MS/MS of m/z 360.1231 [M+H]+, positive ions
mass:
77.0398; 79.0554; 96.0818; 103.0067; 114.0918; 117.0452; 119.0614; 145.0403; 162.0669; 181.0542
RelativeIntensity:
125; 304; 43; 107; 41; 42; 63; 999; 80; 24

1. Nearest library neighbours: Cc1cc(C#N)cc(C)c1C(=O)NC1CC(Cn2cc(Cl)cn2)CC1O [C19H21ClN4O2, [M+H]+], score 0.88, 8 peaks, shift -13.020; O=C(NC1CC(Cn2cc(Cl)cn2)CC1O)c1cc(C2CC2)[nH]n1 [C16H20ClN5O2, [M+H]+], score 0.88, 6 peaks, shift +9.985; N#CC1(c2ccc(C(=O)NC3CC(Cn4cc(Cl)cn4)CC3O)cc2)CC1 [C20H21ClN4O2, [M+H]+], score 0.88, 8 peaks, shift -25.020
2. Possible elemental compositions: C17H18ClN5O2 (+2.6 ppm), C13H26ClNO6S (-3.1 ppm), C12H18ClF4N5O (+6.2 ppm), C16H22ClNO6 (+6.3 ppm); 88 CHNOPSFCl formulas within 10 ppm
3. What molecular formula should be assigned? C17H18ClN5O2
4. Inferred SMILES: O=C(NC1CC(Cn2cc(Cl)cn2)CC1O)c1c[nH]c2ncccc12
5. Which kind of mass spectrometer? Bruker timsTOF Pro 2
6. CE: 40 eV
7. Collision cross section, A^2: 185.8
